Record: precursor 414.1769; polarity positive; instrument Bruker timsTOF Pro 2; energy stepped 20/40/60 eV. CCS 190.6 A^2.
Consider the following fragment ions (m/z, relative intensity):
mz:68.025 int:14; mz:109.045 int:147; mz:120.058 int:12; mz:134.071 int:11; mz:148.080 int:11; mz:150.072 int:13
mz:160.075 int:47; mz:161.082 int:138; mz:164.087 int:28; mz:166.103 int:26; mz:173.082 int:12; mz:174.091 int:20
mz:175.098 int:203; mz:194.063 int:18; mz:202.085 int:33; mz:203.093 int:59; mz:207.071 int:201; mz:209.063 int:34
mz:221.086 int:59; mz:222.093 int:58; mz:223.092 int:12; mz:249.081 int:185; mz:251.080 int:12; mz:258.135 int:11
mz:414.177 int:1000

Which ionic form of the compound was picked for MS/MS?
[M+H]+
Which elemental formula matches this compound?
C21H24FN5OS
Output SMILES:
CSc1nc2nc(C)c(CCC(=O)N(Cc3ccccc3F)C3CC3)c(C)n2n1
